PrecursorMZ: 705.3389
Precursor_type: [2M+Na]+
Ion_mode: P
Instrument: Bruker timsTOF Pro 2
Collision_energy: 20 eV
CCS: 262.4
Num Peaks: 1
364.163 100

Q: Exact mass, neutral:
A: 341.1739
Q: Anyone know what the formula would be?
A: C19H23N3O3
Q: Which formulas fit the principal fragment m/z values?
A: 364.163 C19H23N3NaO3+
